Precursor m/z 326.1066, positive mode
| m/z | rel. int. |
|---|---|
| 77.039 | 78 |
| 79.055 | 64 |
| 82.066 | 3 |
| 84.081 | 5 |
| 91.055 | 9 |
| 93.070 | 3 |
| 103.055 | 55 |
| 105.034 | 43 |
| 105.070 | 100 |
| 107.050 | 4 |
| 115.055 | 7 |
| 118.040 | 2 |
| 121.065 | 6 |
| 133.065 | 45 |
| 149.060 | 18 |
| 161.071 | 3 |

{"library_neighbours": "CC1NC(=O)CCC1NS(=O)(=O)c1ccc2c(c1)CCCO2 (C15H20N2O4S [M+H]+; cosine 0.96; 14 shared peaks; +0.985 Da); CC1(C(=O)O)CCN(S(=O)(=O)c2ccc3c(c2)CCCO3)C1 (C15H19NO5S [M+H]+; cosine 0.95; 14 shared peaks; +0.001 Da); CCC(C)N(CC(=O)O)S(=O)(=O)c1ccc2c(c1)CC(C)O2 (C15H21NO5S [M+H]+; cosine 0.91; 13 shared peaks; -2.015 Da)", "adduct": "[M+H]+", "formula": "C15H19NO5S", "precursor_ion": "C15H20NO5S+", "diagnostic_ions": "91.055 = benzyl/tropylium; 84.081 = tetrahydropyridinium (piperidine type); 77.039 = phenyl", "smiles": "c12ccc(S(=O)(=O)N3CCCC(C(=O)O)C3)cc1CCCO2", "name": "(3R)-1-(3,4-dihydro-2H-1-benzopyran-6-sulfonyl)piperidine-3-carboxylic acid", "instrument": "Bruker timsTOF Pro 2", "collision_energy": "60 eV", "ccs": "169.9"}
